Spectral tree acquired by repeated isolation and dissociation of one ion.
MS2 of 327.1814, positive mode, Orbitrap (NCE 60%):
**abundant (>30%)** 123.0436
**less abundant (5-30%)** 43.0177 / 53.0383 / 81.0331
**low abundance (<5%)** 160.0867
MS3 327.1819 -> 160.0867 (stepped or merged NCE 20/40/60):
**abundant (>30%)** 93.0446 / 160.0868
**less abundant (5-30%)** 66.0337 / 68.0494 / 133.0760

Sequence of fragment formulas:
C18H23N4O2+ -(C9H13NO2)-> C9H10N3+
adduct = [M+H]+
formula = C18H22N4O2
smiles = Cc1ccnc(N2CC3CN(C(=O)c4cc(C)oc4C)CC3C2)n1
